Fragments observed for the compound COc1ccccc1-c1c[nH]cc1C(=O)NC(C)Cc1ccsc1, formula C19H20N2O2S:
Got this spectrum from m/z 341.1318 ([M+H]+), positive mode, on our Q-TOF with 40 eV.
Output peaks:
MZ <- c(97.0110, 125.0424, 144.0808, 159.0686, 172.0765, 174.0921, 185.0477, 200.0713)
RelativeIntensity <- c(31, 20, 7, 9, 23, 20, 100, 95)
ion <- c("C5H5S+", "C7H9S+", "C10H10N+", "C10H9NO+", "C11H10NO+", "C11H12NO+", "C11H7NO2+", "C12H10NO2+")
Ion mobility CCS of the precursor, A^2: 180.3
